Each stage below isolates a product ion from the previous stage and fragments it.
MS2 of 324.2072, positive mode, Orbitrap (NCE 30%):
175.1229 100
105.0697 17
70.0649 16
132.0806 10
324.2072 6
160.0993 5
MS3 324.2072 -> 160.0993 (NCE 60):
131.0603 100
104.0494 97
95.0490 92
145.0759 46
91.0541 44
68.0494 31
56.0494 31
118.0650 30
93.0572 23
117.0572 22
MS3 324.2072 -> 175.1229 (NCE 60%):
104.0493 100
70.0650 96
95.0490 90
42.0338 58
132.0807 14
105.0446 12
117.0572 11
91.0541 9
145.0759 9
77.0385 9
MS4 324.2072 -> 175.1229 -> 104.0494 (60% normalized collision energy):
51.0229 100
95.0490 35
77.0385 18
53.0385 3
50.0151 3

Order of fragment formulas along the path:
C20H26N3O+ -(C10H14NO)-> C10H12N2+
C20H26N3O+ -(C9H11NO)-> C11H15N2+ -(C4H9N)-> C7H6N+
Adduct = [M+H]+
Formula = C20H25N3O
Smiles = Cc1ccc(CNC(=O)CN2CCN(c3ccccc3)CC2)cc1
